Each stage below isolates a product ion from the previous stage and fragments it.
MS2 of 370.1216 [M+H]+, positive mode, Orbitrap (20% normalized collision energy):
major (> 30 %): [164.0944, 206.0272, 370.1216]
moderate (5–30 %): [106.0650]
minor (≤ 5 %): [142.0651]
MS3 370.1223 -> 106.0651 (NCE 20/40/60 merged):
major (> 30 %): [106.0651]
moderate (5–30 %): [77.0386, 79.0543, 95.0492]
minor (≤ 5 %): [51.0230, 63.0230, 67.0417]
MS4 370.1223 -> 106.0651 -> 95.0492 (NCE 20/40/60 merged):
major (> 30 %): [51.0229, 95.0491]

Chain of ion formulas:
C19H20N3O3S+ -(C12H12N2O3S)-> C7H8N+
- Molecular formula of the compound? C19H19N3O3S
- In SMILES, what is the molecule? CNC(=O)Cc1ccc(NS(=O)(=O)c2c(C)ccc3cccnc23)cc1
